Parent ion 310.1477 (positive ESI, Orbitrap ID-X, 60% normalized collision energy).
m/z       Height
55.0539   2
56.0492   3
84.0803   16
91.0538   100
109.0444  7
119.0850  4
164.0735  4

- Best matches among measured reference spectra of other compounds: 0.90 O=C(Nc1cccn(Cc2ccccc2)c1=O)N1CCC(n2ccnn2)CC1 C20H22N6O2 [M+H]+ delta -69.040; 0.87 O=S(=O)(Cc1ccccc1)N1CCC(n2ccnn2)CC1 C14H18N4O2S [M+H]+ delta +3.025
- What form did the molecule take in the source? [M+H]+
- Theoretical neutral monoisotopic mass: 309.1399
- Candidate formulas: C16H21ClFN3 (-1.2 ppm), C16H23NO3S (+1.8 ppm), C11H24ClN5OS (+4.6 ppm), C17H16FN5 (+4.7 ppm); 12 CHNOPSFCl formulas within 5 ppm
- What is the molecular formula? C16H23NO3S
- From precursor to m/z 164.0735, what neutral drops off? C10H10O
- What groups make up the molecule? amide, sulfone, benzene ring, piperidine
- Can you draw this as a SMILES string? CCC(C(=O)N1CCC(S(C)(=O)=O)CC1)c1ccccc1
